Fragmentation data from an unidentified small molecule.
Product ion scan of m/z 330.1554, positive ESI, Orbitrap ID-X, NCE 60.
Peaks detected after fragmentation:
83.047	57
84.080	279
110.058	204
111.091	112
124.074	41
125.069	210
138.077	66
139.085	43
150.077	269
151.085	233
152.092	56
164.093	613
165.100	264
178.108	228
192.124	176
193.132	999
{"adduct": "[M+H]+", "formula": "C16H19N5O3", "smiles": "Nc1nc(COc2ccc3c(c2)OCO3)nc(N2CCCCC2)n1"}
